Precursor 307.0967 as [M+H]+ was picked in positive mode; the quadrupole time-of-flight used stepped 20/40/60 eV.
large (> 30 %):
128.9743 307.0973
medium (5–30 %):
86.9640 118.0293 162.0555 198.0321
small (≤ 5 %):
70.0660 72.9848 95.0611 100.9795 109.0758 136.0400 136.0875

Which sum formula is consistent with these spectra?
C14H15ClN4O2
Structure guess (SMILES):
c1(N2CCN(C(=O)c3ccoc3Cl)CC2)ccnc(C)n1
